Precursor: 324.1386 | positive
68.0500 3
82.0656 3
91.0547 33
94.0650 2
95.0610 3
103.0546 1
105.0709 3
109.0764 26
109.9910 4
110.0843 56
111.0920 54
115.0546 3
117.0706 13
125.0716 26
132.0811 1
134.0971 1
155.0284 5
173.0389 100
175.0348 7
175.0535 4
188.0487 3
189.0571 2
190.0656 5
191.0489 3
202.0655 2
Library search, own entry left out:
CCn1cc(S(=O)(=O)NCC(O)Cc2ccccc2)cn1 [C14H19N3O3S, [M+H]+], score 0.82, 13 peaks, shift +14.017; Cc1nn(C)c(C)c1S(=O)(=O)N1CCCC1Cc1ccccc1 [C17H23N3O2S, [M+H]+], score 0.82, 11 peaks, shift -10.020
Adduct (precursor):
[M+H]+
Which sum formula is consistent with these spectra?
C15H21N3O3S
Identify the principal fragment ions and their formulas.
175.0535 C6H11N2O2S+; 155.0284 C6H7N2OS+; 117.0706 C9H9+; 115.0546 C9H7+; 111.0920 C6H11N2+; 110.0843 C6H10N2+; 109.0764 C6H9N2+; 91.0547 C7H7+
Write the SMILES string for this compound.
Cc1nn(C)c(C)c1S(=O)(=O)NCC(O)Cc1ccccc1
Instrument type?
Bruker timsTOF Pro 2
Which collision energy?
40 eV
Collision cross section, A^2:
174.8
